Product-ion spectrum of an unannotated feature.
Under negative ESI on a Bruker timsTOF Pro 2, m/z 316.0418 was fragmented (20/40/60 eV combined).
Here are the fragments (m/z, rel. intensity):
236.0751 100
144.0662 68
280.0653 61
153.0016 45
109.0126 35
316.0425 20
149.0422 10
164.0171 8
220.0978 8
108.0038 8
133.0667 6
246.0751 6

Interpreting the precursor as [M-H]- gives M = 316.0418 + 1.0073, i.e. 317.0491 Da.
Mass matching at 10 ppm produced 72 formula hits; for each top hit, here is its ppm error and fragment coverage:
C11H10ClF2N5O2 -0.1 ppm, 86%
C13H16ClNO4S +0.7 ppm, 100%
C8H11ClF3N5O3 -3.7 ppm, 86%
C7H17ClN5O3PS +3.9 ppm, 100%
Fragment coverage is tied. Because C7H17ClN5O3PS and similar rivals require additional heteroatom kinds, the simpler C13H16ClNO4S is chosen (+0.7 ppm; RDBE 6).
The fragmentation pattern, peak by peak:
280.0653 C13H14NO4S-, loss of hydrogen chloride (ClH)
236.0751 C12H14NO2S-, loss of CHClO2
164.0171 C8H6NOS-, loss of C5H9ClO3
144.0662 C6H10NO3-, loss of C7H5ClOS
109.0126 C6H5S-, loss of C7H10ClNO4
108.0038 C6H4S-, loss of C7H11ClNO4
Portions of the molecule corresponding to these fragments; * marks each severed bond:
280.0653 *c1ccc(C(C)C(=O)N2CCOC(CC(=O)O)C2)s1
236.0751 *CC1CN(C(=O)C(C)c2ccc(*)s2)CCO1
144.0662 *N1CCOC(CC(=O)O)C1
109.0126 *c1ccc(C(*)C)s1
Taken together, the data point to CC(C(=O)N1CCOC(CC(=O)O)C1)c1ccc(Cl)s1 (C13H16ClNO4S).
